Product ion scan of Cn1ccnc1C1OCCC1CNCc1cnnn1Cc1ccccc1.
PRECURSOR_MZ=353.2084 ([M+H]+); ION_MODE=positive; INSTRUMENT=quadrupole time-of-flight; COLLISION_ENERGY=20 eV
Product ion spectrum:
83.060   0.066 C4H7N2+; 91.055   0.112 C7H7+; 124.063   0.058; 132.081   0.029 C9H10N+; 135.092   0.026 C8H11N2+; 144.082   0.109;
147.092   0.041 C9H11N2+; 151.087   0.119 C8H11N2O+; 152.096   0.040; 153.103   0.413 C8H13N2O+; 163.087   0.156 C9H11N2O+; 165.103   0.091 C9H13N2O+;
173.108   0.059; 175.123   0.082; 194.129   0.293 C10H16N3O+; 218.129   0.043; 234.148   0.035; 243.149   0.435;
325.203   0.092; 353.209   1.000 C19H25N6O+
